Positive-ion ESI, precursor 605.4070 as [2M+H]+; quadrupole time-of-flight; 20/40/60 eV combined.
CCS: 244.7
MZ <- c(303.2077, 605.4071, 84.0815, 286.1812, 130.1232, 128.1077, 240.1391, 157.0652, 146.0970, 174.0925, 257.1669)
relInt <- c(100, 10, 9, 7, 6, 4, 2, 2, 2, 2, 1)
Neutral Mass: 302.1994
Formula: C18H26N2O2
Fragments: 303.2077 C18H27N2O2+, 286.1812 C18H24NO2+, 130.1232 C7H16NO+, 128.1077 C7H14NO+, 84.0815 C5H10N+
Rdbe: 7
Smiles: C1CCN(C(=O)Cc2cccc3c2CCNC3)CC1OCC
